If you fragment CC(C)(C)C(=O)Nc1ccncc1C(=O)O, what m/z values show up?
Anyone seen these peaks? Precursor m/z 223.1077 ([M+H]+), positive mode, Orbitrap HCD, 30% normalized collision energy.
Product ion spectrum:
57.070 585 C4H9+
121.039 114 C6H5N2O+
122.023 26 C6H4NO2+
139.050 999 C6H7N2O2+
140.034 112
223.108 126 C11H15N2O3+
